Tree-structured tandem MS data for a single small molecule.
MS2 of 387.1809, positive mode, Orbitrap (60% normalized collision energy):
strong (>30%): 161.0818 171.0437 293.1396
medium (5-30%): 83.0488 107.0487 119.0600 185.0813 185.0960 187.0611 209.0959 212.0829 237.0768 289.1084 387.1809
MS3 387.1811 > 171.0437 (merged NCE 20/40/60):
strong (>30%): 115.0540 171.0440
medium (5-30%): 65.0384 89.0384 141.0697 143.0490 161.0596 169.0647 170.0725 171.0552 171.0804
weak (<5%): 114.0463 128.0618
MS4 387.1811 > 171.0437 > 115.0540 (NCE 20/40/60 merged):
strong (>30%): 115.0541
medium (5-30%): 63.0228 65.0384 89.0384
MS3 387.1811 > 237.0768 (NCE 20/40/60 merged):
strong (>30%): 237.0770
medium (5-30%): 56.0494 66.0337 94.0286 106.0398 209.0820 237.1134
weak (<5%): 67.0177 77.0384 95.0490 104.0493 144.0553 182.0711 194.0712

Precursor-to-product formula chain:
C23H23N4O2+ -(C12H16N4)-> C11H7O2+ -(C2O2)-> C9H7+
C23H23N4O2+ -(C10H14O)-> C13H9N4O+
Question: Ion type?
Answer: [M+H]+
Question: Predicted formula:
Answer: C23H22N4O2
Question: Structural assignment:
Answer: CC1(C)CC(=O)C2=C(C1)Nc1nc(-c3ccccc3)nn1C2c1cccc(O)c1
